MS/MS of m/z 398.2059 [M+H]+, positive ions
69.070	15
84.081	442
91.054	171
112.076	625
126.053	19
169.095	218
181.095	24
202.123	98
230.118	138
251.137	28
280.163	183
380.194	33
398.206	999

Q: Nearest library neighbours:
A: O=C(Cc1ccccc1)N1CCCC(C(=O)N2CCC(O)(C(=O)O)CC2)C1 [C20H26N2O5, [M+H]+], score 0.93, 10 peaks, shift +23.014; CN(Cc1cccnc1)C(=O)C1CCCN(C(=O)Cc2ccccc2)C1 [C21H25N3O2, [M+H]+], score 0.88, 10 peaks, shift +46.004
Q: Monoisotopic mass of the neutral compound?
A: 397.1977
Q: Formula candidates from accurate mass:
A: C16H36N3O2PS2 (-0.1 ppm), C21H30F2NO2P (+1.0 ppm), C20H26F3N3O2 (+2.3 ppm); 73 CHNOPSFCl formulas within 10 ppm
Q: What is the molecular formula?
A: C20H26F3N3O2
Q: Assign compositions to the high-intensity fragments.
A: 380.194 C20H25F3N3O+; 280.163 C12H21F3N3O+; 230.118 C14H16NO2+; 202.123 C13H16NO+; 169.095 C6H12F3N2+; 112.076 C6H10NO+; 91.054 C7H7+; 84.081 C5H10N+
Q: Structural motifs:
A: amide, tertiary amine, benzene ring, piperidine, piperazine, trifluoromethyl
Q: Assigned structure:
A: O=C(Cc1ccccc1)N1CCCC(C(=O)N2CCN(CC(F)(F)F)CC2)C1
Q: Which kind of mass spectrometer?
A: Bruker timsTOF Pro 2
Q: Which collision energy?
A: 20/40/60 eV combined
Q: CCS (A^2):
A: 186.0
